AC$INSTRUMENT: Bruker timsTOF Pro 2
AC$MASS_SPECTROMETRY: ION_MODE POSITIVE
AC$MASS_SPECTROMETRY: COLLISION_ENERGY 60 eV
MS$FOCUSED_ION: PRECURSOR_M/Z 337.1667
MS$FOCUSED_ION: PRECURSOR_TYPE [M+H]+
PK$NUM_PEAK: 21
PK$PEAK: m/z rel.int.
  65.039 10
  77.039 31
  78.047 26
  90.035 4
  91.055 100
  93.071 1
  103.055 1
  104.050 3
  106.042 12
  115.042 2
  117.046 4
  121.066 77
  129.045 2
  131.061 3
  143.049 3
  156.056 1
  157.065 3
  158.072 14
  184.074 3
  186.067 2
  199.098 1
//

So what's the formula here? C19H20N4O2. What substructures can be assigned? amide; methoxy; benzene ring. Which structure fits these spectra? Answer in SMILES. COc1cccc(CN(C)C(=O)c2ccc(-c3ncn(C)n3)cc2)c1. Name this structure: N-[(3-methoxyphenyl)methyl]-N-methyl-4-(1-methyl-1H-1,2,4-triazol-3-yl)benzamide.
